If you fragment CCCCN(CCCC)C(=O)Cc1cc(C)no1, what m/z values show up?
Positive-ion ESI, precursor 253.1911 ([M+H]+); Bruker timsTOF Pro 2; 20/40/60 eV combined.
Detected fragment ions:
70.0664,3% 82.0297,69% 100.0399,15% 100.0764,9% 112.1128,19% 130.1597,18% 154.1598,15% 156.1026,15% 156.1391,28% 197.1294,5% 212.1653,31% 253.1919,100%
